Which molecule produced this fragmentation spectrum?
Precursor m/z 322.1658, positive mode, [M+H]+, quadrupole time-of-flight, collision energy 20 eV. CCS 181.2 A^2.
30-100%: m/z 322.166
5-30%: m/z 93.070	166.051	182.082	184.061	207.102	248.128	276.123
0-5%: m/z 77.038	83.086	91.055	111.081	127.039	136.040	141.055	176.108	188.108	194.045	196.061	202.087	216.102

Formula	C17H23NO5
Smiles	CCOC1CC(N(C)C(=O)c2cc(=O)c(OC)co2)C12CCC2
Name	N-{3-ethoxyspiro[3.3]heptan-1-yl}-5-methoxy-N-methyl-4-oxo-4H-pyran-2-carboxamide
